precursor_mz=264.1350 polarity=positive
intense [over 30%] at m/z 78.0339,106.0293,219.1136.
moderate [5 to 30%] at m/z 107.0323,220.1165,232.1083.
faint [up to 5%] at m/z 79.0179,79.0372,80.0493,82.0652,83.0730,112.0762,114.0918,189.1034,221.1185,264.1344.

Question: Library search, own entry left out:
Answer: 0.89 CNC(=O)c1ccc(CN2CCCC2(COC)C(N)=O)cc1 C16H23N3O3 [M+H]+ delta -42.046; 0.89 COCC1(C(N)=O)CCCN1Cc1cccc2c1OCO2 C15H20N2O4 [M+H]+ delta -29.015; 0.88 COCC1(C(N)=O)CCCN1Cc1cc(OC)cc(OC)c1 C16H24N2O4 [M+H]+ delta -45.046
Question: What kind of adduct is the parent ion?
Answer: [M+H]+
Question: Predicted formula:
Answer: C13H17N3O3
Question: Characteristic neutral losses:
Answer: CH3NO (formamide (or NH3 + CO)) to 219.1136
Question: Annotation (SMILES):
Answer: COCC1(C(N)=O)CCCN1Cc1ccc(C#N)o1
Question: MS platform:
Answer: Bruker timsTOF Pro 2
Question: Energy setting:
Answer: 20/40/60 eV combined
Question: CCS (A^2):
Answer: 161.0
